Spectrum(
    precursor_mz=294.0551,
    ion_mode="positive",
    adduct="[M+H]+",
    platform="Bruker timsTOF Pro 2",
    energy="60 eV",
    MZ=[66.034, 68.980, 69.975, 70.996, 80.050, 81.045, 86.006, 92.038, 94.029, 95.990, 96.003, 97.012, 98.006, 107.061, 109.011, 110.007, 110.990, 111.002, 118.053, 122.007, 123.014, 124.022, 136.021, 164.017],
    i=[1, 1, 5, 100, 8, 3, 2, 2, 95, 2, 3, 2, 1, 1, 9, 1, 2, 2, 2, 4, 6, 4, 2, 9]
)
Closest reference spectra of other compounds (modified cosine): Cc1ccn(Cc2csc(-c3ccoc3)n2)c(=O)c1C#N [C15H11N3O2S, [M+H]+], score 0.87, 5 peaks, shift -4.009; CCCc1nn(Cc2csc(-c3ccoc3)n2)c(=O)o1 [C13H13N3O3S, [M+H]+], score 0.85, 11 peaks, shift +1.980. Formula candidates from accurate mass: C12H11N3O4S (+2.7 ppm), C9H15ClF3NO2S (+4.8 ppm), C7H11F4N3O3S (+7.2 ppm), C13H12NO5P (+8.6 ppm); 54 CHNOPSFCl formulas within 10 ppm. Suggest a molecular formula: C12H11N3O4S. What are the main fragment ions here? 164.017 C8H6NOS+; 124.022 C6H6NS+; 123.014 C6H5NS+; 122.007 C6H4NS+. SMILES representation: COCc1nn(Cc2csc(-c3ccoc3)n2)c(=O)o1.
